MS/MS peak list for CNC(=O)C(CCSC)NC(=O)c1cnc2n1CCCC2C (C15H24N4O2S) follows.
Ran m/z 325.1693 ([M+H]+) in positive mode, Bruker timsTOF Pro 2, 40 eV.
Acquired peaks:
218.1293 ... 100
266.1325 ... 15
163.0871 ... 9
136.0999 ... 9
191.1431 ... 5
204.1138 ... 3
137.1072 ... 3
CCS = 182.4
